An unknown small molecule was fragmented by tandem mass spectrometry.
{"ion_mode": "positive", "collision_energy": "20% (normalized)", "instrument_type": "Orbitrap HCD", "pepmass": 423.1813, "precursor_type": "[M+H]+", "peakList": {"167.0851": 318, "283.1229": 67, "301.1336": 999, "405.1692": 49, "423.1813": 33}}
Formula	C26H22N4O2
Smiles	c1cccnc1C(=O)NC(c1ccccc1)C(NC(=O)c1ccccn1)c1ccccc1
Name	N,N'-((1S,2S)-1,2-Diphenylethane-1,2-diyl)dipicolinamide
